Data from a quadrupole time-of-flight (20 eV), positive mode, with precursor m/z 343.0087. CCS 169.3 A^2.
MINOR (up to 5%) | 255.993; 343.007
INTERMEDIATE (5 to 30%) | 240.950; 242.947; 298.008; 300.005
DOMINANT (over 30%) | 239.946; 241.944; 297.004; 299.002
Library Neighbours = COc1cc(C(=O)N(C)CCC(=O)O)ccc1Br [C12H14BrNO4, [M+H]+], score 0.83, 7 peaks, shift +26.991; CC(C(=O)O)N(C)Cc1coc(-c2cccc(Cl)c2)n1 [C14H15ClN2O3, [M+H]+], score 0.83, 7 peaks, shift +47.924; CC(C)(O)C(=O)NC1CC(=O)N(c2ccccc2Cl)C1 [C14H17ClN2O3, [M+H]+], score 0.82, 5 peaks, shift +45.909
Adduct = [M+H]+
Neutral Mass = 342.0015
Formula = C13H12BrFN2O3
Groups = carboxylic acid, amide, benzene ring, indole, aryl fluoride, aryl bromide
Smiles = CCC(NC(=O)c1cc2c(F)c(Br)ccc2[nH]1)C(=O)O
